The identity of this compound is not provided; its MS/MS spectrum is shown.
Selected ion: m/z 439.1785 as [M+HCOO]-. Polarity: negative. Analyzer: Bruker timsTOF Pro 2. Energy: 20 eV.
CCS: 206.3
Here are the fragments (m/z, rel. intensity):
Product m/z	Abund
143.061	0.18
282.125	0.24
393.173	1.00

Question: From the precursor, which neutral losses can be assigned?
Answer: CH2O2 (formic acid from the adduct) to 393.173
Question: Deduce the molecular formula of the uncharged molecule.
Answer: C22H23FN4O2
Question: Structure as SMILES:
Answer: O=C(Cc1ccc(F)cn1)NC1CC(Cn2ccnc2-c2ccccc2)CC1O
